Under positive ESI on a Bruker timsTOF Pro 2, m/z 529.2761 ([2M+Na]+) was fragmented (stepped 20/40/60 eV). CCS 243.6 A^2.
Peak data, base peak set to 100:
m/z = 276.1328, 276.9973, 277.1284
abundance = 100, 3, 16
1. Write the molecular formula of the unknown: C12H19N3O3
2. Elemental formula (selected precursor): C24H38N6NaO6+
3. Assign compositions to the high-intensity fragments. 276.1328 C12H19N3NaO3+
